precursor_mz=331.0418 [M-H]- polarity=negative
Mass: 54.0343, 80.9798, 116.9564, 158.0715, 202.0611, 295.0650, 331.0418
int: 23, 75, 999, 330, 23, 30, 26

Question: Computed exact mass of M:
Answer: 332.0499
Question: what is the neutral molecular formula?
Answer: C15H13ClN4OS
Question: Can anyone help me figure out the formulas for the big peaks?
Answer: 295.0650 C15H11N4OS-, 158.0715 C9H8N3-, 116.9564 C4H2ClS-, 80.9798 C4HS-
Question: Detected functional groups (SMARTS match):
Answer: amide; pyridine; thiophene; pyrazole; aryl chloride
Question: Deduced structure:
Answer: Cn1nc(-c2ccncc2)cc1CNC(=O)c1ccc(Cl)s1
Question: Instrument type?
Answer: Orbitrap ID-X
Question: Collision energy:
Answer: 30% (normalized)
